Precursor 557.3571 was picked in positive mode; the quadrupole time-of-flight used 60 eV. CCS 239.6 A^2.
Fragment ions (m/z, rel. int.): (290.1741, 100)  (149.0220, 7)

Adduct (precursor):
[2M+Na]+
State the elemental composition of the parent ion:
C30H50N2NaO6+
What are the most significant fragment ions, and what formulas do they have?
149.0220 C6H6NaO3+
Determine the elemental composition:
C15H25NO3
Can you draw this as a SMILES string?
C1(C(C)N(C)C(=O)C2CC(C(=O)O)C2)CCCCC1
Compound:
3-[(1-cyclohexylethyl)(methyl)carbamoyl]cyclobutane-1-carboxylic acid
